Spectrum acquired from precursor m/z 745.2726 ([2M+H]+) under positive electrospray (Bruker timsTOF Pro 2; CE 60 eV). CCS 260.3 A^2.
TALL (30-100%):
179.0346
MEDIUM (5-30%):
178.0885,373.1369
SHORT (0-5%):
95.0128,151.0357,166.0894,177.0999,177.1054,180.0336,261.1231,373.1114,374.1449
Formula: C19H20N2O6
Fragments: 179.0346 C9H7O4+, 95.0128 C5H3O2+
Smiles: O=C(O)COc1cccc(C(=O)NC2CCN(C(=O)c3ccoc3)CC2)c1
